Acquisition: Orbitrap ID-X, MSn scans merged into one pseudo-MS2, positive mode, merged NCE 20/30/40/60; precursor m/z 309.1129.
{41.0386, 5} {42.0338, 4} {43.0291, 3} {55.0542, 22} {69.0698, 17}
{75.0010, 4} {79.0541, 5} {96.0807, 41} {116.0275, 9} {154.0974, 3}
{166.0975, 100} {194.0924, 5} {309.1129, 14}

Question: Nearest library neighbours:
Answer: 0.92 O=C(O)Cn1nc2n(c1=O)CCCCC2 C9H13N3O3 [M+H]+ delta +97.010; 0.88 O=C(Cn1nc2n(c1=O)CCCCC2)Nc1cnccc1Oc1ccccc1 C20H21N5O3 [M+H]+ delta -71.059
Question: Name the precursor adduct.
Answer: [M+H]+
Question: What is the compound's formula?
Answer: C12H16N6O2S
Question: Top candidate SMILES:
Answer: Cc1nnc(NC(=O)Cn2nc3n(c2=O)CCCCC3)s1
